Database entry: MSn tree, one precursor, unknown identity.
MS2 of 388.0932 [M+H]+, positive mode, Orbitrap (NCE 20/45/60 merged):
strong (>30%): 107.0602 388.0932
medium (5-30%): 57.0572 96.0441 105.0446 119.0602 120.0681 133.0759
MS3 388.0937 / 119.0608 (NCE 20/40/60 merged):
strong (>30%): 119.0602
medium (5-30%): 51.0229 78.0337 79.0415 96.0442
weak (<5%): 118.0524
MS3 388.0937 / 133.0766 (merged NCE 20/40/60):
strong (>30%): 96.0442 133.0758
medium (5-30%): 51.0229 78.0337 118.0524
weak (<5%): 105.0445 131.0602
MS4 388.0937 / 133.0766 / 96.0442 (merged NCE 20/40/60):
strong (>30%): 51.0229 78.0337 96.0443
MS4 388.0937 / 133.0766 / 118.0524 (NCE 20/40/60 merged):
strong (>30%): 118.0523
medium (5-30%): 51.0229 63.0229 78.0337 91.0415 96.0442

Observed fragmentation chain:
C16H17F3N3O3S+, minus C9H10F3NO3S gives C7H7N2+
C16H17F3N3O3S+, minus C8H8F3NO3S gives C8H9N2+, minus CH3 gives C7H6N2+
{"formula": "C16H16F3N3O3S", "smiles": "CN(C1CN(c2ccccn2)C1)S(=O)(=O)c1ccccc1OC(F)(F)F"}
